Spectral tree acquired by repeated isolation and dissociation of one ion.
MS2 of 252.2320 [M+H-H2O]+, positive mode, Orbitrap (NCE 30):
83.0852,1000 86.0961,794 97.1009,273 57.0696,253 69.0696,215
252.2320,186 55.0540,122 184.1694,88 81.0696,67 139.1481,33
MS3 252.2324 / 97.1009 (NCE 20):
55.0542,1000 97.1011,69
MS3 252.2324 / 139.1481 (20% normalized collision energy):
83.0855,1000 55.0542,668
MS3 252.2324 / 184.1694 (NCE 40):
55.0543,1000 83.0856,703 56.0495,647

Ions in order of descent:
C16H30NO+, minus C9H17NO gives C7H13+
C16H30NO+, minus C6H11NO gives C10H19+
C16H30NO+, minus C5H8 gives C11H22NO+
formula: C16H31NO2
smiles: CCCCC1CCC(C(=O)NCC(C)(O)CC)CC1
